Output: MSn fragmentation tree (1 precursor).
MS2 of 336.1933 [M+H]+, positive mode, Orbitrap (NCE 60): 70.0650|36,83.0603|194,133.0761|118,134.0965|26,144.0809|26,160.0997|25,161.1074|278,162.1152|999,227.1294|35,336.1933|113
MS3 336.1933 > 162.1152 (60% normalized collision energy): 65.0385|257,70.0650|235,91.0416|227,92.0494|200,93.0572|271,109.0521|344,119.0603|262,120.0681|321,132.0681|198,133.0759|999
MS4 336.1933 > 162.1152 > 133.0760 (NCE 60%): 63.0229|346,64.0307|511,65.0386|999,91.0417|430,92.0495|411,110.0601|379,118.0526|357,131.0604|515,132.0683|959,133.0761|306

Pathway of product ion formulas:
C18H22N7+ -(C8H8N5)-> C10H14N2+ -(C2H5)-> C8H9N2+
Which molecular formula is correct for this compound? C18H21N7. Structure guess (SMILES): Cc1nccn1-c1cc(NCc2ccnc(N3CCCC3)c2)ncn1.
